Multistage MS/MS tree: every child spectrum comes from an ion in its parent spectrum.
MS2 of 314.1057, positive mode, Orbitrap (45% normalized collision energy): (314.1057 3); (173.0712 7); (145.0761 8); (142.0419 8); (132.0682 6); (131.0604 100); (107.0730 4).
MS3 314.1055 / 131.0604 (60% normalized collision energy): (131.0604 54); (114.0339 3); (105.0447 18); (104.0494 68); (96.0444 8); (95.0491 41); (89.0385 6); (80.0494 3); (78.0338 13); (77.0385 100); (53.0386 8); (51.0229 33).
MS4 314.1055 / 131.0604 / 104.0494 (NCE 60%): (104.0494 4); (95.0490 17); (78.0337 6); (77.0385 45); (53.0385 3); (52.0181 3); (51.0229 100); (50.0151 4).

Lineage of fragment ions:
C17H17ClN3O+, minus C9H10ClNO gives C8H7N2+, minus CHN gives C7H6N+
Adduct: [M+H]+
Formula: C17H16ClN3O
Smiles: Cc1ccc(NC(=O)CCc2ccc3nc[nH]c3c2)cc1Cl
Name: 3-(1H-1,3-BENZODIAZOL-5-YL)-N-(3-CHLORO-4-METHYLPHENYL)PROPANAMIDE
